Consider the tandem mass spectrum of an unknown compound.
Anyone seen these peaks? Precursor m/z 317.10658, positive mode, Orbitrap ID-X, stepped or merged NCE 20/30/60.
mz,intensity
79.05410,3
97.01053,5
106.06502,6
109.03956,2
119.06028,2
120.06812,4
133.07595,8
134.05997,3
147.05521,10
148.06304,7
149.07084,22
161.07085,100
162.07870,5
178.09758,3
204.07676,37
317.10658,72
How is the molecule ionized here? [M+H]+
Exact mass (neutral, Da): 316.0994
What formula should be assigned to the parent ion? C15H17N4O2S+
Which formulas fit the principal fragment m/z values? 204.07676 C10H10N3O2+, 161.07085 C9H9N2O+, 149.07084 C8H9N2O+, 147.05521 C8H7N2O+, 133.07595 C8H9N2+
Formula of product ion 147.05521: C8H7N2O+
From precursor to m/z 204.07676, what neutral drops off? C5H7NS
Candidate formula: C15H16N4O2S
DBE: 10
Functional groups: urea, furan, thiophene, pyrazole
Tentative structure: Cn1nccc1-c1ccc(CNC(=O)NCc2cccs2)o1
